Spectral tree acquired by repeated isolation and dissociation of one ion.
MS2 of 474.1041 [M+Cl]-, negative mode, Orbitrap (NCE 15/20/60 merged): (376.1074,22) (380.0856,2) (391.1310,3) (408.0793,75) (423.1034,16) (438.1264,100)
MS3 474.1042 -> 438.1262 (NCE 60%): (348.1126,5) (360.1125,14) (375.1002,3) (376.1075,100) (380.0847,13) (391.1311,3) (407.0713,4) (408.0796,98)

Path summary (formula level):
C26H21ClN3O2S- -(ClH)-> C26H20N3O2S-
1. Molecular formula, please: C26H21N3O2S
2. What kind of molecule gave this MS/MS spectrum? Azoles / Imidazoles
3. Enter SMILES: COc1ccc2cc(-c3nc(-c4ccc([S+](C)[O-])cc4)[nH]c3-c3ccncc3)ccc2c1
